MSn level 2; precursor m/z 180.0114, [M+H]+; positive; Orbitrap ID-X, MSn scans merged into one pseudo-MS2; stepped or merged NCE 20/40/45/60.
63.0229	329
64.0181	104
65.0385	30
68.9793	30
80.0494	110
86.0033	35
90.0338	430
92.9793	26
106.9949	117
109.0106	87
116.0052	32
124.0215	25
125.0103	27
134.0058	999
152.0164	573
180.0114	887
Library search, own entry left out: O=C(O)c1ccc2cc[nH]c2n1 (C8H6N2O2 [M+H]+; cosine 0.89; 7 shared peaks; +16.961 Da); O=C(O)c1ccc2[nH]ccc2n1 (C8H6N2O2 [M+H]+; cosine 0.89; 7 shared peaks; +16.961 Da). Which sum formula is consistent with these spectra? C8H5NO2S. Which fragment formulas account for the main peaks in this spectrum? 152.0164 C7H6NOS+; 134.0058 C7H4NS+. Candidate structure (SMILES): s1c(C(=O)O)nc2ccccc12. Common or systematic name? Benzothiazole-2-carboxylic acid.
